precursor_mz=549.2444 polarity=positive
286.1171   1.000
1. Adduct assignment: [2M+Na]+
2. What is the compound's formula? C13H17N3O3
3. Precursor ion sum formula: C26H34N6NaO6+
4. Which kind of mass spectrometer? Bruker timsTOF Pro 2
5. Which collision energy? 20 eV
6. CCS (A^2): 240.6
